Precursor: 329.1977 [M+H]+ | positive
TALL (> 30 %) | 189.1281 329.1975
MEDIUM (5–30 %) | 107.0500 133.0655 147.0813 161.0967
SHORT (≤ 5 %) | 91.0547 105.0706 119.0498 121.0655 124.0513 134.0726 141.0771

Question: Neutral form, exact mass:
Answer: 328.1899
Question: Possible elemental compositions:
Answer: C12H30Cl2N6 (-1.5 ppm), C18H24N4O2 (+1.5 ppm), C14H29FO7 (+2.1 ppm), C13H24F4N4O (+5.5 ppm), C11H21FN10O (+6.2 ppm); 30 CHNOPSFCl formulas within 10 ppm
Question: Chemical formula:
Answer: C18H24N4O2
Question: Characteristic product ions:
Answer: 91.0547 = benzyl/tropylium
Question: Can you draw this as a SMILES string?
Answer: CCC(NC(=O)CCn1cncn1)c1ccc2c(c1)CC(C)(C)O2
Question: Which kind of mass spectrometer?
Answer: Bruker timsTOF Pro 2
Question: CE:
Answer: 20/40/60 eV combined
Question: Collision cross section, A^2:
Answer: 175.8
